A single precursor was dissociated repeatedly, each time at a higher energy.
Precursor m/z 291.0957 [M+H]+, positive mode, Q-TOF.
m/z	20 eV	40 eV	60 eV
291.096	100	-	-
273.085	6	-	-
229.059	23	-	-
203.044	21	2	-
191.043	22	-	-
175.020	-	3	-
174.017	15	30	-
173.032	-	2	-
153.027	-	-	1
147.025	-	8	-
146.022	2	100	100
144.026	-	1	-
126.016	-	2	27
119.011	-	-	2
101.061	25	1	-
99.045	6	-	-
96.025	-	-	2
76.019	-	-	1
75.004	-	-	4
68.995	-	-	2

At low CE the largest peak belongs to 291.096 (C12H14F3N2O3+); by high CE, 146.022 (C6H3F3N+) is largest.
{"fragments": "229.059 C10H8F3N2O+, 203.044 C8H6F3N2O+, 191.043 C7H6F3N2O+, 174.017 C7H3F3NO+, 146.022 C6H3F3N+, 101.061 C5H9O2+", "formula": "C12H13F3N2O3", "smiles": "O=C(NCC1COCCO1)c1ncccc1C(F)(F)F"}
